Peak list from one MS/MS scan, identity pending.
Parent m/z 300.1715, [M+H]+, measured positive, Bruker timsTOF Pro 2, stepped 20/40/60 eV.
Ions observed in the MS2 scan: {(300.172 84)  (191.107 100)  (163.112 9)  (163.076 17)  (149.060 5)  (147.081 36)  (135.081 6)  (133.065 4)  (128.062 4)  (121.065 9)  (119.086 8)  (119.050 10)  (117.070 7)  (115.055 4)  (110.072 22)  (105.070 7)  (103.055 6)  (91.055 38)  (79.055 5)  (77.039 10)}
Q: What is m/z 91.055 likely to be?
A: C7H7+
Q: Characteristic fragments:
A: 91.055 = benzyl/tropylium, 77.039 = phenyl
Q: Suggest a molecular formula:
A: C17H21N3O2
Q: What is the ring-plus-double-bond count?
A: 9
Q: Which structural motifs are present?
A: aniline nitrogen; benzene ring; pyrimidine
Q: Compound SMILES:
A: c1c2c(cc(CNc3ccnc(C)n3)c1OCC)OC(C)C2
